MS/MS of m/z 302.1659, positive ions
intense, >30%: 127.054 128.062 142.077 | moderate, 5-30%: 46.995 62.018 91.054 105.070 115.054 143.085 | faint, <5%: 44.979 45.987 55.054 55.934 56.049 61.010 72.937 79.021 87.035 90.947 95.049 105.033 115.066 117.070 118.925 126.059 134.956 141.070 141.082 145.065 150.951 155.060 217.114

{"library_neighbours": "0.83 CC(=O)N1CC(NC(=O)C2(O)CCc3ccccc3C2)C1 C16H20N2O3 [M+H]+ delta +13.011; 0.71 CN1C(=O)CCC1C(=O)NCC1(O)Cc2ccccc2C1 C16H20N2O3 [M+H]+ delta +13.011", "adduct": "[M+H]+", "candidate_formulas": "C7H18F3N9O (-0.1 ppm), C17H20FN3O (-1.4 ppm), C19H24ClN (-3.7 ppm), C10H17F2N9 (+3.7 ppm), C12H23N5O2S (+4.6 ppm); 9 CHNOPSFCl formulas within 5 ppm", "formula": "C17H20FN3O", "fragments": "142.077 C6H9FN3+; 128.062 C5H7FN3+; 127.054 C10H7+; 115.054 C9H7+; 91.054 C7H7+", "groups": "alcohol, benzene ring, pyrimidine, aryl fluoride", "smiles": "CCc1ncnc(NCC2(c3ccccc3)CC(O)C2)c1F", "instrument": "Orbitrap ID-X", "collision_energy": "NCE 60%"}
